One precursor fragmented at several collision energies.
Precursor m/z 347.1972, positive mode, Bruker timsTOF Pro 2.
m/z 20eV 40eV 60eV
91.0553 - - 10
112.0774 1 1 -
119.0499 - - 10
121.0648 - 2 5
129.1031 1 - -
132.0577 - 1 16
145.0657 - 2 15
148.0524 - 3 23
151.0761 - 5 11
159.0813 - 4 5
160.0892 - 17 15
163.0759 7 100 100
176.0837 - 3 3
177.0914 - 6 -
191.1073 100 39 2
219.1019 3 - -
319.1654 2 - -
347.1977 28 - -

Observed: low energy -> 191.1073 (C12H15O2+) base peak; high energy -> 163.0759 (C10H11O2+) base peak.
1. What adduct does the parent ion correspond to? [M+H]+
2. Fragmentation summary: 191.1073 C12H15O2+, 163.0759 C10H11O2+, 160.0892 C11H12O+, 151.0761 C9H11O2+, 148.0524 C9H8O2+, 145.0657 C10H9O+, 132.0577 C9H8O+, 119.0499 C8H7O+
3. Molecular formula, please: C19H26N2O4
4. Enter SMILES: COc1ccc(C2(C(=O)NC3CCC(=O)NC3C)CCC2)cc1OC
